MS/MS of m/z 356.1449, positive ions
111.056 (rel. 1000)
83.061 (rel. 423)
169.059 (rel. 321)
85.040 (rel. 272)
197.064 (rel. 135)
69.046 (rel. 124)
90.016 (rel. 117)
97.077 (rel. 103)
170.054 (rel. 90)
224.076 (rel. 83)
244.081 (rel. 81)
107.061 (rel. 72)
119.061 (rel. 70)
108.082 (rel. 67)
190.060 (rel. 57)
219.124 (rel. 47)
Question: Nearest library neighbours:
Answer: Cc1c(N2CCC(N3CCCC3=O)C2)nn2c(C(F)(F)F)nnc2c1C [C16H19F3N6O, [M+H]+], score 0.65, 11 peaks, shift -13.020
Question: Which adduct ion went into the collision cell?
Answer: [M+H]+
Question: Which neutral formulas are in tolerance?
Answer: C18H26ClNO2S (+1.0 ppm), C14H16F3N7O (+2.2 ppm), C16H22FN3O3S (+2.9 ppm), C13H21ClF3N5O (-3.0 ppm), C11H17N9O5 (+6.6 ppm); 69 CHNOPSFCl formulas within 10 ppm
Question: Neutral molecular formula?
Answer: C14H16F3N7O
Question: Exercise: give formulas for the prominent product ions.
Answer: 244.081 C9H9F3N5+, 111.056 C5H7N2O+, 97.077 C5H9N2+, 85.040 C3H5N2O+, 83.061 C4H7N2+, 69.046 C3H5N2+
Question: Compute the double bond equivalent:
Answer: 9
Question: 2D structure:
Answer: Cc1c(N2CCN3C(=O)NCC3C2)nn2c(C(F)(F)F)nnc2c1C
Question: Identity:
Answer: 7-[7,8-dimethyl-3-(trifluoromethyl)-[1,2,4]triazolo[4,3-b]pyridazin-6-yl]-octahydroimidazo[1,5-a]pyrazin-3-one
Question: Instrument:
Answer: Bruker timsTOF Pro 2
Question: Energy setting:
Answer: 60 eV
Question: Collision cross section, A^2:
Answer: 174.2
